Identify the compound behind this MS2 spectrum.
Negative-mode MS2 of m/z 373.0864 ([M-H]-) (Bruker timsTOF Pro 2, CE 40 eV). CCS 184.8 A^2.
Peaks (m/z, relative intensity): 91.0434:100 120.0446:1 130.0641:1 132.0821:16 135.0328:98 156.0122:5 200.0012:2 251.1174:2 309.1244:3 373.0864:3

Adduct [M-H]- -> M = 373.0864 + 1.0073 = 374.0937 Da
How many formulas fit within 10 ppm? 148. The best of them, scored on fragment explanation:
C18H18N2O5S +0.1 ppm, 100%
C16H20F2N2O2S2 +0.7 ppm, 99%
C10H20ClFN6O4S -0.7 ppm, 100%
C11H18N8O3S2 -1.7 ppm, 100%
C13H19ClN6O3S +2.4 ppm, 100%
The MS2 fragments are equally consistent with C18H18N2O5S and with C11H18N8O3S2; C18H18N2O5S is the formula (+0.1 ppm, RDBE 11).
Main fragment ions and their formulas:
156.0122 C6H6NO2S-, loss of C12H11NO3
132.0821 C9H10N-, loss of C9H7NO5S
91.0434 C6H5N-, loss of C12H12NO5S
Portions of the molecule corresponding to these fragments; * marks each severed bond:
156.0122 *c1ccc(S(N)(=O)=O)cc1
132.0821 *N1CCCc2ccccc21
Result: 2-oxo-2-(1,2,3,4-tetrahydroquinolin-1-yl)ethyl 4-sulfamoylbenzoate | C18H18N2O5S | NS(=O)(=O)c1ccc(C(=O)OCC(=O)N2CCCc3ccccc32)cc1
